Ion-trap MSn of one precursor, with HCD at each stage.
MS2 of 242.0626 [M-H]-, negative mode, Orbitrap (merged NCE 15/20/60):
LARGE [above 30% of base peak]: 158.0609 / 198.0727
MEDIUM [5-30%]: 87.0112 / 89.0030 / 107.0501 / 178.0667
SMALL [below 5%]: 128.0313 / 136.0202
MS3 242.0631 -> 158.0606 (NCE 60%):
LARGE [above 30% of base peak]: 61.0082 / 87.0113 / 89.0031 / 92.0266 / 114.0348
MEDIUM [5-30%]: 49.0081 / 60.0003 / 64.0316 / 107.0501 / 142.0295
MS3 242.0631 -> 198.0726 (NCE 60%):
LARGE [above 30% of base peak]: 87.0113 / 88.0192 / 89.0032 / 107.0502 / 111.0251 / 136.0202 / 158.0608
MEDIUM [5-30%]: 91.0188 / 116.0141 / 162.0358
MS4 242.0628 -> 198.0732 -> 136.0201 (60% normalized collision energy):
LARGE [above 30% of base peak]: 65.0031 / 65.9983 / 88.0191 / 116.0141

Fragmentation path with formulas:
C11H10F2NO3- -(CH2F2O2)-> C10H8NO-
C11H10F2NO3- -(CO2)-> C10H10F2NO- -(C3H7F)-> C7H3FNO-
Formula: C11H11F2NO3
Smiles: CC(C)C(=O)Nc1cc(C(=O)O)c(F)cc1F
